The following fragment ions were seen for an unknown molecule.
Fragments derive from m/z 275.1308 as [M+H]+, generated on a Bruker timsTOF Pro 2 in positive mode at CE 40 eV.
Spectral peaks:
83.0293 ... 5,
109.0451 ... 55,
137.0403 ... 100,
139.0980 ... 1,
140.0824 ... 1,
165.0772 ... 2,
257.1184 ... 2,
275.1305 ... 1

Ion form [M+H]+; neutral M computed as 275.1308 - 1.0073 = 274.1235.
21 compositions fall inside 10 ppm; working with C14H15FN4O (+1.9 ppm; RDBE 9).
Annotated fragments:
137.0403 C8H6FO+, loss of C6H10N4
109.0451 C7H6F+, loss of C7H10N4O; fluorobenzyl
Fragment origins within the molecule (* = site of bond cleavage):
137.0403 *C(=O)c1ccc(C)c(F)c1
109.0451 *c1ccc(C)c(F)c1
Correct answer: Cc1ccc(C(=O)Nc2nnc3n2CCCC3)cc1F with formula C14H15FN4O
